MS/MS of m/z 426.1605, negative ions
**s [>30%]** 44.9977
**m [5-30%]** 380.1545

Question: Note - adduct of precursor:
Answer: [M+HCOO]-
Question: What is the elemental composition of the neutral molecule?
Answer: C20H23N5OS
Question: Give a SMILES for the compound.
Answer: O=C(NC1CCN(c2nnc3ccccn23)CC1)c1cc2c(s1)CCCC2
Question: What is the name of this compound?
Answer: N-(1-{[1,2,4]TRIAZOLO[4,3-A]PYRIDIN-3-YL}PIPERIDIN-4-YL)-4,5,6,7-TETRAHYDRO-1-BENZOTHIOPHENE-2-CARBOXAMIDE
Question: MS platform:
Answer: Orbitrap ID-X
Question: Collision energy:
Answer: NCE 15
